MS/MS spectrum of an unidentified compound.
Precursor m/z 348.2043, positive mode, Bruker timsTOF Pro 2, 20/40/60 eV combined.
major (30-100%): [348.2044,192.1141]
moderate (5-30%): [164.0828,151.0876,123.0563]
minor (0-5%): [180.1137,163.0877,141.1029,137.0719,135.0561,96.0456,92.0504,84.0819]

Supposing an [M+H]+ ion, M works out to 348.2043 - 1.0073 = 347.1970 Da.
Taking C17H25N5O3 from the 24 candidates at 10 ppm (+3.7 ppm error, RDBE 8).
Assigned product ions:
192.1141 C10H14N3O+, loss of C7H12N2O2
164.0828 C8H10N3O+, loss of C9H16N2O2
163.0877 C9H11N2O+, loss of C8H15N3O2
151.0876 C8H11N2O+, loss of C9H15N3O2
137.0719 C7H9N2O+, loss of C10H17N3O2
135.0561 C7H7N2O+, loss of C10H19N3O2
123.0563 C6H7N2O+, loss of C11H19N3O2
Explained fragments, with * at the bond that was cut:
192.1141 *CN1CCc2ncnc(OCC)c2C1
163.0877 *CCc1ncnc(OCC)c1C*
123.0563 *c1ncnc(OCC)c1*
Answer: C17H25N5O3, CCOc1ncnc2c1CN(CC(=O)NC1CCCCNC1=O)CC2
